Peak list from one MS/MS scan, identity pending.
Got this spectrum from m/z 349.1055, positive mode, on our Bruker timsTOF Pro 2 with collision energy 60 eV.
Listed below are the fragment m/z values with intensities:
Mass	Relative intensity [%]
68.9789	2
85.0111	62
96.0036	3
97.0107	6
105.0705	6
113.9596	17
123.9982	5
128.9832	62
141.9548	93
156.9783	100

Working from [M+H]+: M = 349.1055 - 1.0073 = 348.0982 Da.
Elemental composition C17H20N2O2S2 (+4.6 ppm, RDBE 9), picked from 105 formulas within 10 ppm.
Consistent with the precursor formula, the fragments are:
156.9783 C6H5OS2+, loss of C11H16N2O
141.9548 C5H2OS2+, loss of C12H19N2O
128.9832 C5H5S2+, loss of C12H16N2O2
113.9596 C4H2S2+, loss of C13H19N2O2
85.0111 C4H5S+, loss of C13H16N2O2S
These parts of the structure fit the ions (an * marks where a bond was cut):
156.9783 *C(=O)c1sccc1SC
141.9548 *Sc1ccsc1C(*)=O
128.9832 *c1sccc1SC
113.9596 *Sc1ccsc1*
Conclusion: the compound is CSc1ccsc1C(=O)Nc1cccc(NC(=O)C(C)(C)C)c1, formula C17H20N2O2S2.
